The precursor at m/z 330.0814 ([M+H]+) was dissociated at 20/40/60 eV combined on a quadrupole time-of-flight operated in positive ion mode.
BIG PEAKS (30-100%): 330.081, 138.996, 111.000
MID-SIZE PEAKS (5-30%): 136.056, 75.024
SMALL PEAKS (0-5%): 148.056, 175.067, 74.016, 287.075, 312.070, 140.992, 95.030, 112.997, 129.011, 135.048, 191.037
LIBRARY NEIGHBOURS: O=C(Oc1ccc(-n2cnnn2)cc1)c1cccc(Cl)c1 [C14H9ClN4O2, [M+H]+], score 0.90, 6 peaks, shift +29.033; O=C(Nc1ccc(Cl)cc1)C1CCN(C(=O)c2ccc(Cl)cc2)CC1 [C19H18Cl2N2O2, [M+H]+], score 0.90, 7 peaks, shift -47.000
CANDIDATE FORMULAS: C17H13ClFN3O (+3.1 ppm), C15H17F2NOS2 (+6.6 ppm), C12H13ClF5N3 (+7.0 ppm), C15H7N9O (-9.8 ppm); 71 CHNOPSFCl formulas within 10 ppm
FORMULA: C17H13ClFN3O
GROUPS: amide; benzene ring; pyrazole; aryl fluoride; aryl chloride
SMILES: Cc1c(NC(=O)c2cccc(Cl)c2)cnn1-c1ccccc1F
